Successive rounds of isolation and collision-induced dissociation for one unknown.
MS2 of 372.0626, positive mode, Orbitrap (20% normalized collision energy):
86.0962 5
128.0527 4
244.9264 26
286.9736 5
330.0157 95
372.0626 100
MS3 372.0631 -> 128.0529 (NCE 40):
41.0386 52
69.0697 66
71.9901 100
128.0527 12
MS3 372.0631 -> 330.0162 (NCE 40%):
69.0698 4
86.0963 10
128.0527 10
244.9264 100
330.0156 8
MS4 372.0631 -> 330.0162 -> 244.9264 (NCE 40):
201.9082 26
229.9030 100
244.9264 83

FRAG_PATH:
C16H23BrNO2S+ -(C10H13BrO2)-> C6H10NS+
C16H23BrNO2S+ -(C3H6)-> C13H17BrNO2S+ -(C5H11N)-> C8H6BrO2S+
Question: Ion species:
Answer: [M+H]+
Question: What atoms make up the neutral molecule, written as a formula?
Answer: C16H22BrNO2S
Question: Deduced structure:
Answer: COc1cc(C(=S)N2CCCCC2)cc(Br)c1OC(C)C
